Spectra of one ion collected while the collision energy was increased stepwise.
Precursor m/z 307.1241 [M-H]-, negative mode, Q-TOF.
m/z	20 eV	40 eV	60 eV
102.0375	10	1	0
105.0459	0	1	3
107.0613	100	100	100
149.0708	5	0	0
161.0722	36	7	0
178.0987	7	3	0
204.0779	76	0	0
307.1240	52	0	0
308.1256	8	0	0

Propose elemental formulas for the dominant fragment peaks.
204.0779 C10H10N3O2-; 161.0722 C9H9N2O-; 107.0613 C6H7N2-; 102.0375 C4H8NS-
Anyone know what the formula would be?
C14H20N4O2S
Report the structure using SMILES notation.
Cc1ccc(NC(=O)CCNC(=O)N2CCSCC2)nc1
